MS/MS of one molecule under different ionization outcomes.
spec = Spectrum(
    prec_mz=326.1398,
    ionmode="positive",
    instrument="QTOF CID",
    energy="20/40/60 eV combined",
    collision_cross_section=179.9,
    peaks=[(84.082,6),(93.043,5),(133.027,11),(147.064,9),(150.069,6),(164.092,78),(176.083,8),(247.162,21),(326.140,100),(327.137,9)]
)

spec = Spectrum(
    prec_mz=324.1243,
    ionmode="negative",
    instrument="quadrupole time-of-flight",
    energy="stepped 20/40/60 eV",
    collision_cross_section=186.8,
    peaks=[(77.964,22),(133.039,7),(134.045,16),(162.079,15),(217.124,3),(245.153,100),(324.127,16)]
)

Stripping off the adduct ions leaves 325.1325 from 326.1398 as [M+H]+, 325.1316 from 324.1243 as [M-H]-.
FORMULA	C12H19N7O2S
FRAGMENTS	from the [M+H]+ precursor, 247.162 C12H19N6+, 164.092 C7H10N5+, 150.069 C4H12N3OS+, 84.082 C5H10N+
SMILES	CCn1cnc2c(NC3CCN(S(N)(=O)=O)CC3)ncnc21
